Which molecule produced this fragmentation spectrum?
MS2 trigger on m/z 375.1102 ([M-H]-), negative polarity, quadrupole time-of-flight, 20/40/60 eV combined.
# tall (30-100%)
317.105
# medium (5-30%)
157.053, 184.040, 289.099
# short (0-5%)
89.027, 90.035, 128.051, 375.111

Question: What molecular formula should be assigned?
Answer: C20H16N4O4
Question: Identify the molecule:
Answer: 2-{[4-(1-methyl-1H-1,2,3-benzotriazole-5-amido)naphthalen-1-yl]oxy}acetic acid
Question: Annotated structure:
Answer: O=C(Nc1ccc(OCC(=O)O)c2ccccc12)c1ccc2c(c1)nnn2C
